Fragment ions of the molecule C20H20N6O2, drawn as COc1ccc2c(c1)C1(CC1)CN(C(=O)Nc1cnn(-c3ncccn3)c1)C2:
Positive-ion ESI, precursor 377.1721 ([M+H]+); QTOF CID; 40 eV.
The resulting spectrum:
<mass_to_charge>106.041 118.052 132.056 133.057 158.073 160.073 161.046 173.093 188.057 188.107 190.123</mass_to_charge>
<RelativeIntensity>34 37 43 81 96 227 62 97 999 271 231</RelativeIntensity>
<assignment>"" "" "" "" "" "C10H10NO+" "" "C12H13O+" "" "C12H14NO+" "C12H16NO+"</assignment>
